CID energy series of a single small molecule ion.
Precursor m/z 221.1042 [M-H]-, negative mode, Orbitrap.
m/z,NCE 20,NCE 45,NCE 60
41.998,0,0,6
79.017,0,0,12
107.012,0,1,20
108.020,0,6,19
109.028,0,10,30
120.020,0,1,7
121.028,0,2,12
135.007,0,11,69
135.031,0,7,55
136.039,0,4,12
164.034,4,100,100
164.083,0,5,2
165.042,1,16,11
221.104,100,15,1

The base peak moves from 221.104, C10H13N4O2-, at the lowest energy to 164.034, C6H4N4O2-, at the highest.
FRAGMENTS: 165.042 C6H5N4O2-, 164.034 C6H4N4O2-, 136.039 C5H4N4O-, 135.031 C5H3N4O-, 135.007 C5HN3O2-
FORMULA: C10H14N4O2
SMILES: CC(C)Cn1c(=O)n(C)c(=O)c2[nH]cnc21
NAME: 3-Isobutyl-1-methylxanthine
